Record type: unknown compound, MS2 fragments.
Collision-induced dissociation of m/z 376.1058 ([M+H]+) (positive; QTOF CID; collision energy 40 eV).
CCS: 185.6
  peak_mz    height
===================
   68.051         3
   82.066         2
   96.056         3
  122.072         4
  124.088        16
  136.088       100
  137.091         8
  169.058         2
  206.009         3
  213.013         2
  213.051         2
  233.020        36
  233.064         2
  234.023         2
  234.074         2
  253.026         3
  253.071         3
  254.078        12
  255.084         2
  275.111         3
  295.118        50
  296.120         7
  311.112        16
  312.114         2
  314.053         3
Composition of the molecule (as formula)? C14H16F3N5O2S. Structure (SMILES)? Cc1nnc(CNc2ccc(S(N)(=O)=O)cc2C(F)(F)F)n1C1CC1. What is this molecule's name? 4-{[(4-cyclopropyl-5-methyl-4H-1,2,4-triazol-3-yl)methyl]amino}-3-(trifluoromethyl)benzene-1-sulfonamide.
